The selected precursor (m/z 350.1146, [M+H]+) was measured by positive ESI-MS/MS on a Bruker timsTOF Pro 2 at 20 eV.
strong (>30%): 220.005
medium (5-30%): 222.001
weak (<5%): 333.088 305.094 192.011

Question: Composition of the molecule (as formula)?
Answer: C14H18F3N3O2S
Question: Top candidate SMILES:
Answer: CC(C)(C)C(NC(=O)CSc1ccc(C(F)(F)F)cn1)C(N)=O
